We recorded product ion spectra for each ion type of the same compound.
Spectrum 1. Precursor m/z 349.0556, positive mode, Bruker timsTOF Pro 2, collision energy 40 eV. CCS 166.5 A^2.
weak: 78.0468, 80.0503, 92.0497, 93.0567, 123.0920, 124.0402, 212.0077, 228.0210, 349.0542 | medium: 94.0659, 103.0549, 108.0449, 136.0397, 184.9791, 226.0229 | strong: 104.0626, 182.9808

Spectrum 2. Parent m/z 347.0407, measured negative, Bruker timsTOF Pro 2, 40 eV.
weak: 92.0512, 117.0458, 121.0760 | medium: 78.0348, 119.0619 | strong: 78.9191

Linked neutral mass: 348.0483 from 349.0556 as [M+H]+; 348.0480 from 347.0407 as [M-H]-
{"formula": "C16H17BrN2O2", "fragments": "from the [M+H]+ precursor, 226.0229 C10H13BrN+; 182.9808 C8H8Br+; 136.0397 C7H6NO2+; 104.0626 C8H8+; 94.0659 C6H8N+", "name": "2-({[2-(4-bromophenyl)ethyl](methyl)amino}methyl)pyridine-3-carboxylic acid", "smiles": "CN(CCc1ccc(Br)cc1)Cc1ncccc1C(=O)O"}
